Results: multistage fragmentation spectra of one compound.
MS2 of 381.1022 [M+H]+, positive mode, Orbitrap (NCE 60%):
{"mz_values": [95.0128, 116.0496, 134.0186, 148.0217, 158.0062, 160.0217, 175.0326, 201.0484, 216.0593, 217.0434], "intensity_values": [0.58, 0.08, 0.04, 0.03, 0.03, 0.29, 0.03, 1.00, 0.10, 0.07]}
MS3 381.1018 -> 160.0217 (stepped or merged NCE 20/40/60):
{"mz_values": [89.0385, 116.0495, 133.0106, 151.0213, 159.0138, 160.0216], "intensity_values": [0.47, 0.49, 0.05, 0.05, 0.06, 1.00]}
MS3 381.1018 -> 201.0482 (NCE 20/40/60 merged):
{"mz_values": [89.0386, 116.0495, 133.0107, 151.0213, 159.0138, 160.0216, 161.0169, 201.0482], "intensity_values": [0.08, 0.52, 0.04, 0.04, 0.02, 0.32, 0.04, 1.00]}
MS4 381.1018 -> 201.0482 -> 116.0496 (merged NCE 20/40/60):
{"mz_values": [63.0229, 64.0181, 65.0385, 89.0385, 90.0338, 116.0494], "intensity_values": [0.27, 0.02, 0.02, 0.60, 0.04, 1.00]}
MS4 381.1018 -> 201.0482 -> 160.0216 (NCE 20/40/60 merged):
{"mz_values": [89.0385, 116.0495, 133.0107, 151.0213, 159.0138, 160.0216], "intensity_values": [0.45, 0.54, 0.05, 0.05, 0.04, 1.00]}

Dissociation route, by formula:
C19H17N4O3S+ -(C10H11N3O3)-> C9H6NS+
MolecularFormula: C19H16N4O3S. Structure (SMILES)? Cc1nc(-c2ccc(-c3noc(C(C)NC(=O)c4ccco4)n3)cc2)cs1. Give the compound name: N-(1-{3-[4-(2-METHYL-1,3-THIAZOL-4-YL)PHENYL]-1,2,4-OXADIAZOL-5-YL}ETHYL)FURAN-2-CARBOXAMIDE.
